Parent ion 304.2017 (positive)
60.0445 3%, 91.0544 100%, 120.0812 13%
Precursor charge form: [M+H]+. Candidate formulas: C17H25N3O2 (-0.8 ppm), C12H26ClN7 (+2.0 ppm), C10H25N9S (-3.1 ppm), C12H25F4N3O (+3.5 ppm), C10H22FN9O (+4.3 ppm); 6 CHNOPSFCl formulas within 5 ppm. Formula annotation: C17H25N3O2. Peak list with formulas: 120.0812 C8H10N+, 91.0544 C7H7+, 60.0445 C2H6NO+. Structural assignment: NC(=O)CCN(Cc1ccccc1)C(=O)NC1CCCCC1. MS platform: Orbitrap ID-X. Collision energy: NCE 60%.
